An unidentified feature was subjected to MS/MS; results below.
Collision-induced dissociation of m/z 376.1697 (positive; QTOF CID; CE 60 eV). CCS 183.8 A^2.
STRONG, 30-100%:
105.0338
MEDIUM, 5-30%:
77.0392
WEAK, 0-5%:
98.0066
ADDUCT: [M+H]+
FORMULA: C19H25N3O3S
SMILES: c1(C(=O)NCc2nc(CN(C)C3(CO)CCOCC3)cs2)ccccc1
